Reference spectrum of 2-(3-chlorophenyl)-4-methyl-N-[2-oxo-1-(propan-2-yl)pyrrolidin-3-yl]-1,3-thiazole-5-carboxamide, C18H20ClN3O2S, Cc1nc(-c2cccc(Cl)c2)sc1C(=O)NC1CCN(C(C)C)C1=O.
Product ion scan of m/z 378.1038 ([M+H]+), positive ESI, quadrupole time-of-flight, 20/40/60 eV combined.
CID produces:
strong (>30%): 378.104 [C18H21ClN3O2S+] 235.994 [C11H7ClNOS+] 207.999 [C10H7ClNS+]
medium (5-30%): 360.094 [C18H19ClN3OS+] 279.036 [C13H12ClN2OS+] 210.014 [C10H9ClNS+] 154.972 138.011 70.996
weak (<5%): 166.972 126.092 [C7H12NO+] 84.045 [C4H6NO+]
